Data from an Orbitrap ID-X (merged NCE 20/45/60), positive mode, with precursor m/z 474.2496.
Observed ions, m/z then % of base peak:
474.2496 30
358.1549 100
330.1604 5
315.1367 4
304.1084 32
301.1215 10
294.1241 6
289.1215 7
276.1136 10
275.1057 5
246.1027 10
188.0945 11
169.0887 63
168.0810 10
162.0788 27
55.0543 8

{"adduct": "[M+H]+", "neutral_mass": "473.2427", "formula": "C27H31N5O3", "fragments": "358.1549 C22H20N3O2+; 304.1084 C18H14N3O2+; 276.1136 C17H14N3O+; 246.1027 C16H12N3+; 169.0887 C12H11N+; 168.0810 C12H10N+; 162.0788 C9H10N2O+; 55.0543 C4H7+", "smiles": "COc1cc(C(=O)N2CCC(O)C(N)C2)cc2nc(-c3cc4ccccc4n3CC3CC3)n(C)c12"}
